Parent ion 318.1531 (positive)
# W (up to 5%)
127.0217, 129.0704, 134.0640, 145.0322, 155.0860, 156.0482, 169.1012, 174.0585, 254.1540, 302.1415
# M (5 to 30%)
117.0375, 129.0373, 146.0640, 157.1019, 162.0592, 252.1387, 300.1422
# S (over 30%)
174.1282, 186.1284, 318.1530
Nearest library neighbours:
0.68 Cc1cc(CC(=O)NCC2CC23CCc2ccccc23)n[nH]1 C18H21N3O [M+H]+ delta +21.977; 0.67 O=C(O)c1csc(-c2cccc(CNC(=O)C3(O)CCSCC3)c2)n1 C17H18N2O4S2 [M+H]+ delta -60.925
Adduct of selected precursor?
[M+H]+
What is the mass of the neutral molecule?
317.1449
Formulas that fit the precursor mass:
C9H24ClN5O5 (-2.4 ppm), C18H23NO2S (+2.8 ppm), C10H19N7O5 (+3.3 ppm), C9H20N9O2P (-6.1 ppm), C15H21F2NO4 (+6.2 ppm); 36 CHNOPSFCl formulas within 10 ppm
Molecular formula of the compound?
C18H23NO2S
Assigned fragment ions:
300.1422 C18H22NOS+, 186.1284 C13H16N+, 174.1282 C12H16N+, 162.0592 C6H12NO2S+, 157.1019 C12H13+, 146.0640 C6H12NOS+, 129.0373 C6H9OS+, 117.0375 C5H9OS+
Which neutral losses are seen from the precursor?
H2O (water) to 300.1422
Annotation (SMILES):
O=C(NCC1C2CCc3ccccc3C21)C1(O)CCSCC1
Instrument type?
Bruker timsTOF Pro 2
Collision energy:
20 eV
Collision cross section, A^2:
173.4
